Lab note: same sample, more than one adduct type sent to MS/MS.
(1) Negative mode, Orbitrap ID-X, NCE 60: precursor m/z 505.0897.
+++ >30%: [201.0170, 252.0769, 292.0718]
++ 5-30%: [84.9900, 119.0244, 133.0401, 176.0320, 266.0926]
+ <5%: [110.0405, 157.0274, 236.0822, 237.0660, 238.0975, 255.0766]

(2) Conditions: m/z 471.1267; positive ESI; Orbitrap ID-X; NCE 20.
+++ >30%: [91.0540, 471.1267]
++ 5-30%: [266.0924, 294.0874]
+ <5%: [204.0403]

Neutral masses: 470.1203 from 505.0897 as [M+Cl]-; 470.1194 from 471.1267 as [M+H]+.
1. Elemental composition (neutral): C23H17F3N4O4
2. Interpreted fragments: from the [M+H]+ precursor, 294.0874 C16H12N3O3+; 266.0924 C15H12N3O2+; 204.0403 C9H6N3O3+; 91.0540 C7H7+
3. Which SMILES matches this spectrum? O=C(Cn1c(=O)n(Cc2ccccc2)c(=O)c2ncccc21)Nc1ccc(OC(F)(F)F)cc1
